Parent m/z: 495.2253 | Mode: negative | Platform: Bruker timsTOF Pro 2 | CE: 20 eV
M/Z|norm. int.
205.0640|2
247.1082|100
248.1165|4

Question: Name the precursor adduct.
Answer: [2M-H]-
Question: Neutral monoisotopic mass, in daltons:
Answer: 248.1161
Question: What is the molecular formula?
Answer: C13H16N2O3
